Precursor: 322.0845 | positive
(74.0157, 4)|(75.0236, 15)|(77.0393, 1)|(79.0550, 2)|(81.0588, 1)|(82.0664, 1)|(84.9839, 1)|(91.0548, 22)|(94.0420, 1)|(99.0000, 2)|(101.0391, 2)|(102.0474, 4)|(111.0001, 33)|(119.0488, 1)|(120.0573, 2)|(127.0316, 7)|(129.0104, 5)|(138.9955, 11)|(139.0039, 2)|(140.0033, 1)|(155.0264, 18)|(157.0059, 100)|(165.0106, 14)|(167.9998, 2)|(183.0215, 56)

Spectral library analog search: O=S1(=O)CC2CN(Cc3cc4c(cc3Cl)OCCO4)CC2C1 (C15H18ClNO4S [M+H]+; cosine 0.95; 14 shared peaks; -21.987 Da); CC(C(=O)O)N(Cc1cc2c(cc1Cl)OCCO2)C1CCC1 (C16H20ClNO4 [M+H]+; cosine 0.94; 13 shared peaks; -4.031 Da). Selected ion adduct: [M+H]+. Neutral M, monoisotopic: 321.0768. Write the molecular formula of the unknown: C16H16ClNO4. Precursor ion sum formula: C16H17ClNO4+. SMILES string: O=C1CC2(CCC2)C(=O)N1Cc1cc2c(cc1Cl)OCCO2. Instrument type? Bruker timsTOF Pro 2. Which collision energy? 60 eV. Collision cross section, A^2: 168.6.
